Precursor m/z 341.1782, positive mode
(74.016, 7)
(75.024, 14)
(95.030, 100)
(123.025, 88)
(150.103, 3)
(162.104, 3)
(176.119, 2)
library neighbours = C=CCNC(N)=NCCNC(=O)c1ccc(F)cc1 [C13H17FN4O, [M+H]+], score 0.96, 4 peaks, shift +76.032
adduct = [M+H]+
candidate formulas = C19H21FN4O (+2.9 ppm), C11H25FN6O3S (+4.8 ppm), C14H21F5N4 (+6.7 ppm); 42 CHNOPSFCl formulas within 10 ppm
formula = C19H21FN4O
precursor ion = C19H22FN4O+
groups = amide; benzene ring; piperazine; pyrimidine; aryl fluoride
smiles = O=C(c1ccc(F)cc1)N1CCN(c2ncc3c(n2)CCCC3)CC1
name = 2-[4-(4-fluorobenzoyl)piperazin-1-yl]-5,6,7,8-tetrahydroquinazoline
instrument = Bruker timsTOF Pro 2
collision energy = 60 eV
ccs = 178.7
